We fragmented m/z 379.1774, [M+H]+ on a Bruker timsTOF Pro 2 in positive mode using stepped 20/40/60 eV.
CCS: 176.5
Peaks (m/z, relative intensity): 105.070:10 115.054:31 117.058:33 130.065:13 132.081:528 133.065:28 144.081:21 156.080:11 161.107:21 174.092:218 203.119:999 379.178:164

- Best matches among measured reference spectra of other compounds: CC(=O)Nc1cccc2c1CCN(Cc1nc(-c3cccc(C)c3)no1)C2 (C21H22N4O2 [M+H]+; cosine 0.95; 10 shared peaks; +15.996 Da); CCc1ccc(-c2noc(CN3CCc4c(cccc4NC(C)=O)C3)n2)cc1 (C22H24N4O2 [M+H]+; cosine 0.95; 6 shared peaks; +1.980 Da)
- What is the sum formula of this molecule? C21H22N4O3
- Peak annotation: 203.119 C12H15N2O+; 174.092 C11H12NO+; 132.081 C9H10N+; 117.058 C8H7N+; 115.054 C9H7+
- Give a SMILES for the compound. C(c1nnc(-c2ccccc2OC)o1)N1CCc2c(cccc2NC(C)=O)C1
